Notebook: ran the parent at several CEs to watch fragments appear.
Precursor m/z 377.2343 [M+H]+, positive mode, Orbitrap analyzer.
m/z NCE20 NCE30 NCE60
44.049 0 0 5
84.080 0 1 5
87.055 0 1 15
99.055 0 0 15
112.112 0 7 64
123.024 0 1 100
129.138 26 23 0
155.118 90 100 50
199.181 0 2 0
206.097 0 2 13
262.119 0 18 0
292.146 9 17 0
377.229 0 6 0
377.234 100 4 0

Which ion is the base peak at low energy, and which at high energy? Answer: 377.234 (C20H30FN4O2+) and 123.024 (C7H4FO+), respectively.
Q: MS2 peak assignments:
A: 292.146 C15H19FN3O2+, 206.097 C12H13FNO+, 155.118 C8H15N2O+, 129.138 C7H17N2+, 123.024 C7H4FO+, 112.112 C7H14N+, 99.055 C4H7N2O+, 87.055 C3H7N2O+
Q: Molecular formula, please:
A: C20H29FN4O2
Q: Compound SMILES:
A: O=C(NCCN1CCCCC1)NC1CCN(C(=O)c2ccccc2F)CC1
